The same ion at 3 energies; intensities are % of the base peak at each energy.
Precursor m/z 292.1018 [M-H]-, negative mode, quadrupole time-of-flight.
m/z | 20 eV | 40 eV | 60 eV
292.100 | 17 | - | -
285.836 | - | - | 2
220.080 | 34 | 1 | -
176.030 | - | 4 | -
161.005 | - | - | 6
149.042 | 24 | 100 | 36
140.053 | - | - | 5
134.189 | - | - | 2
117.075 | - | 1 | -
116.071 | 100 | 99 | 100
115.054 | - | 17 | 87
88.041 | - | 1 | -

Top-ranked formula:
C15H19NO3S
Name:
3-[1-(3,4-dihydro-1H-2-benzothiopyran-1-yl)-N-ethylformamido]propanoic acid
Output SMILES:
CCN(CCC(=O)O)C(=O)C1SCCc2ccccc21
